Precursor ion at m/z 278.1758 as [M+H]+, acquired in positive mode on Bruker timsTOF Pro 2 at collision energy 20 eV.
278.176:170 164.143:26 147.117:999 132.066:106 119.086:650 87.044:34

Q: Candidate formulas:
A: C16H23NO3 (+2.6 ppm), C14H25F2NS (+3.4 ppm), C11H24ClN5O (+5.7 ppm), C14H20FN5 (-6.3 ppm), C9H20FN7O2 (+8.2 ppm); 9 CHNOPSFCl formulas within 10 ppm
Q: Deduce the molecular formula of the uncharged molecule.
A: C16H23NO3
Q: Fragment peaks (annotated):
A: 147.117 C11H15+, 132.066 C5H10NO3+, 119.086 C9H11+, 87.044 C4H7O2+
Q: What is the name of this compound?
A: N-[1-(3,5-dimethylphenyl)propan-2-yl]-1,4-dioxane-2-carboxamide
Q: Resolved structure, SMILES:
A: Cc1cc(C)cc(CC(C)NC(=O)C2COCCO2)c1
